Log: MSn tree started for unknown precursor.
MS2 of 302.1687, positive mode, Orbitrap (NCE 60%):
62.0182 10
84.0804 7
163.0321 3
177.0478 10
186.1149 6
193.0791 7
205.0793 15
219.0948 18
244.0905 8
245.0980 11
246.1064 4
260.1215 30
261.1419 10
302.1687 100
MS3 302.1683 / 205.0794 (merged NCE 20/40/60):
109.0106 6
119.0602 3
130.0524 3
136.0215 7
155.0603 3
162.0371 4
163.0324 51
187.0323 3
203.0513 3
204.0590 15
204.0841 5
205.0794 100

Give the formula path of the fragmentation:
C17H24N3S+, minus C6H11N gives C11H13N2S+
What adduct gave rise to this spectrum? [M+H]+. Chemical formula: C17H23N3S. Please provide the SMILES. Cc1nc(N2CCCCC2)c2c3c(sc2n1)CC(C)CC3.
